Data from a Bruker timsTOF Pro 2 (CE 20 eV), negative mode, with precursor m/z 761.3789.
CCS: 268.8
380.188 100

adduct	[2M-H]-
formula	C23H27NO4
fragments	380.188 C23H26NO4-
groups	amide; phenol; benzene ring; morpholine
smiles	O=C(c1ccc(OC2CCCCC2)cc1)N1CCOC(c2cccc(O)c2)C1
